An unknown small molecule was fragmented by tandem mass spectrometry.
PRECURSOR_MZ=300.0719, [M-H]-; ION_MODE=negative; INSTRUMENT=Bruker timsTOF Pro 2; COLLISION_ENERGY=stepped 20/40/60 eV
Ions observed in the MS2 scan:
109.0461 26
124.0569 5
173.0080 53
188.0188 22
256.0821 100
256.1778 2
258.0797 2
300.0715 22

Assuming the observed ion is [M-H]-, M is 300.0719 + 1.0073 = 301.0792 Da.
43 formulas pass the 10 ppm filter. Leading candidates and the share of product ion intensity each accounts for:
C12H14F2N3O2P 0.0 ppm, 98%
C11H10F3N5O2 +1.7 ppm, 98%
C13H16FNO4S +2.6 ppm, 98%
C10H14F3NO6 +6.2 ppm, 98%
C13H16FNO4S or C11H10F3N5O2? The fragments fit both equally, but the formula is C13H16FNO4S (+2.6 ppm, RDBE 6).
Candidate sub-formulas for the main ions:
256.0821 C12H15FNO2S-, loss of carbon dioxide (CO2)
188.0188 C7H7FNO2S-, loss of C6H8O2
173.0080 C7H6FO2S-, loss of C6H9NO2
109.0461 C7H6F-, loss of C6H9NO4S
Annotated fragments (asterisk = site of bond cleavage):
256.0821 *C1(C)CCN(S(=O)(=O)c2ccc(F)c(C)c2)C1
188.0188 *N(*)S(=O)(=O)c1ccc(F)c(C)c1
173.0080 *S(=O)(=O)c1ccc(F)c(C)c1
109.0461 *c1ccc(F)c(C)c1
These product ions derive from C1N(S(=O)(=O)c2ccc(F)c(C)c2)CCC1(C)C(=O)O, molecular formula C13H16FNO4S.
